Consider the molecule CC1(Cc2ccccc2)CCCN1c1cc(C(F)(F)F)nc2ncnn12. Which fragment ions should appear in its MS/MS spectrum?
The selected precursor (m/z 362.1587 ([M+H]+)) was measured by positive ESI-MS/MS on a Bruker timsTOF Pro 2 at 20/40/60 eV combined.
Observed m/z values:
91.054 53 C7H7+
105.070 9 C8H9+
115.055 6 C9H7+
117.070 17 C9H9+
131.086 5 C10H11+
204.050 30 C6H5F3N5+
216.049 4 C7H5F3N5+
362.159 100 C18H19F3N5+
